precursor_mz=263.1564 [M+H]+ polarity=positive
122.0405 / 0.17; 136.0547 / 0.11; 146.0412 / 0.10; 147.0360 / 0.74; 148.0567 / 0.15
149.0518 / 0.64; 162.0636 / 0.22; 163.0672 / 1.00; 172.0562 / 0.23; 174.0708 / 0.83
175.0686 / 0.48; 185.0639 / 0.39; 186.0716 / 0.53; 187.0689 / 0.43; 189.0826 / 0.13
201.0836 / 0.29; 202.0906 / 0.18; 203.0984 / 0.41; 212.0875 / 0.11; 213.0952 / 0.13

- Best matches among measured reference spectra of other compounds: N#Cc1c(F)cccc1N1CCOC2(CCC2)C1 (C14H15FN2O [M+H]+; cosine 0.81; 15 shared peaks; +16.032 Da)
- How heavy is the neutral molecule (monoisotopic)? 262.1481
- Molecular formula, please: C15H19FN2O
- Which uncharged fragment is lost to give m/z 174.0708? C4H11NO
- Double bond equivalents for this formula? 7
- Name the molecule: 5-fluoro-2-[3-(hydroxymethyl)-3-(propan-2-yl)pyrrolidin-1-yl]benzonitrile
- Write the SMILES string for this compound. CC(C)C1(CO)CCN(c2ccc(F)cc2C#N)C1
- Instrument: Bruker timsTOF Pro 2
- Collision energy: 40 eV
